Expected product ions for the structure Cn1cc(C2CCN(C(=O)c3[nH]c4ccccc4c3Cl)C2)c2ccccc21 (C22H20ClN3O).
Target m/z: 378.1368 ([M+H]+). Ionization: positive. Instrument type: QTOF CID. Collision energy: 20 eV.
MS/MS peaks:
- big peaks: 178.0060 [C9H5ClNO+], 184.1125 [C13H14N+], 247.0641 [C13H12ClN2O+], 378.1379 [C22H21ClN3O+]
- mid-size peaks: 132.0817 [C9H10N+], 201.1392 [C13H17N2+]
- small peaks: 144.0813 [C10H10N+], 227.1178 [C14H15N2O+]
